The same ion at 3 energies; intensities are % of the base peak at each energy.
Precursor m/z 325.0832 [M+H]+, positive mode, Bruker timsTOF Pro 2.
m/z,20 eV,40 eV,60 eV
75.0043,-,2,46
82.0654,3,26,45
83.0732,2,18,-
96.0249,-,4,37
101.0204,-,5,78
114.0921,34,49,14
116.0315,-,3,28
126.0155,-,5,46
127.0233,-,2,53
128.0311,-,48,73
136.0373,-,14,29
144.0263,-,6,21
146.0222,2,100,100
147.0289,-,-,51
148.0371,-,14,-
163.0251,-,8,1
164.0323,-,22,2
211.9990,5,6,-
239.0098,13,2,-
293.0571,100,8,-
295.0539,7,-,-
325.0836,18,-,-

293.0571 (C11H12F3N2O2S+) rules the low-energy spectrum, and 146.0222 (C6H3F3N+) rules the high-energy one.
Peak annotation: 293.0571 C11H12F3N2O2S+, 239.0098 C7H6F3N2O2S+, 148.0371 C6H5F3N+, 146.0222 C6H3F3N+, 128.0311 C6H4F2N+, 126.0155 C6H2F2N+, 114.0921 C6H12NO+, 83.0732 C5H9N+. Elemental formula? C12H15F3N2O3S. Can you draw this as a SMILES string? N1(S(=O)(=O)c2ccc(C(F)(F)F)nc2)CCCC1COC.
